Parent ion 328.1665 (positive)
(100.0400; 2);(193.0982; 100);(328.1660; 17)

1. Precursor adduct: [M+H]+
2. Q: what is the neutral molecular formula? C18H21N3O3
3. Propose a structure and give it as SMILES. o1c(CCC(=O)N2CCOc3ccccc32)nnc1C1CCCC1
4. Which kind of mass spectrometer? Bruker timsTOF Pro 2
5. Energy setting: 20 eV
6. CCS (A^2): 183.3
